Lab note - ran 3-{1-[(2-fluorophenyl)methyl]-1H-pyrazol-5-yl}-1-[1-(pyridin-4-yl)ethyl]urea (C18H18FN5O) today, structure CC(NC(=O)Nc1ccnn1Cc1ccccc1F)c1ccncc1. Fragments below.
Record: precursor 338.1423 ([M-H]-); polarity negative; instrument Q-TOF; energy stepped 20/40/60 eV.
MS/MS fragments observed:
big peaks [>30%]: 170.0728 | mid-size peaks [5-30%]: 168.0572,142.0667,140.0509,116.0510 | small peaks [<5%]: 338.1428,190.0781,147.0561,141.0461
